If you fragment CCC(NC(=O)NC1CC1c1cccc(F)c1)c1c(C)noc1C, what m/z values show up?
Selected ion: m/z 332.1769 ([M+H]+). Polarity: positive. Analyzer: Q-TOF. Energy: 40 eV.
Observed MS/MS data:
Product m/z	I(rel)
96.081	100
138.092	85
135.061	45
109.045	34
152.088	25
95.073	23
181.097	22
81.058	20
115.055	15
94.066	13
80.051	11
79.055	11
97.065	8
77.039	8
110.061	7
CCS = 180.3
